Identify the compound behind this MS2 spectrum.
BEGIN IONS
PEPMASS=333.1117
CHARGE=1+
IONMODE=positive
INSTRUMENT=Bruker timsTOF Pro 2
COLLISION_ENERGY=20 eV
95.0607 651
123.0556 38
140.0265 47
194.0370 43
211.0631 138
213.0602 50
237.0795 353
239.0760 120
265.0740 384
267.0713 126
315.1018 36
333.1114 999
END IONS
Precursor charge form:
[M+H]+
Molecular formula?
C16H17ClN4O2
What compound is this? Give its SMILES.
CC(C(=O)NC1CCN(c2ccc(Cl)cc2)C1=O)n1cccn1
